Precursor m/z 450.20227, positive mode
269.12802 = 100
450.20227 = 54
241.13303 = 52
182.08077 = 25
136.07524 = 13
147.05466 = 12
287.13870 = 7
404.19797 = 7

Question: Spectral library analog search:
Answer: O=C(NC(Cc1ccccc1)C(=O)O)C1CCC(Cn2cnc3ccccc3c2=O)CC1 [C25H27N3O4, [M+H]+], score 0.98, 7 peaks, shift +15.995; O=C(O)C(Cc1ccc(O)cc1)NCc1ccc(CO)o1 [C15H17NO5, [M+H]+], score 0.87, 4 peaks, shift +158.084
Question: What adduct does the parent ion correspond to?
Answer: [M+H]+
Question: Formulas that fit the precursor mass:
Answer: C25H27N3O5 (-0.2 ppm), C20H33ClF5NS (+1.7 ppm), C25H30ClF2NO2 (+3.7 ppm), C13H30F3N9OS2 (-3.8 ppm); 82 CHNOPSFCl formulas within 5 ppm
Question: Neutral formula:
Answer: C25H27N3O5
Question: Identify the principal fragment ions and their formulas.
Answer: 269.12802 C16H17N2O2+, 241.13303 C15H17N2O+, 182.08077 C9H12NO3+
Question: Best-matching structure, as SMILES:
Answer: O=C(NC(Cc1ccc(O)cc1)C(=O)O)C1CCC(Cn2cnc3ccccc3c2=O)CC1
Question: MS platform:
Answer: Orbitrap ID-X
Question: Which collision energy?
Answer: 20% (normalized)
